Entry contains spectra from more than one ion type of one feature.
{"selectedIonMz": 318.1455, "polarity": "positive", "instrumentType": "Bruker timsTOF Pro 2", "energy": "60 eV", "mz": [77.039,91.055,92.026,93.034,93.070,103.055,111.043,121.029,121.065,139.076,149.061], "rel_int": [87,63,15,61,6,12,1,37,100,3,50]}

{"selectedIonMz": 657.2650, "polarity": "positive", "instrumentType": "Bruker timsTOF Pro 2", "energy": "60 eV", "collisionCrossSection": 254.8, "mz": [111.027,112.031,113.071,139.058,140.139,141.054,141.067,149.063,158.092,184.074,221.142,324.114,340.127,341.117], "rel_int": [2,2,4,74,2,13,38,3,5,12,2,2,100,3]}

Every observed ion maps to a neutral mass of 317.1382 from 318.1455 as [M+H]+, 317.1379 from 657.2650 as [2M+Na]+.
Empirical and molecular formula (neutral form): C16H19N3O4
Fragment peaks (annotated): from the [2M+Na]+ precursor, 340.127 C16H19N3NaO4+, 184.074 C10H11NNaO+, 113.071 C5H9N2O+
Assigned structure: CCOc1cccc(C(=O)N2CCOCC2c2nnc(C)o2)c1
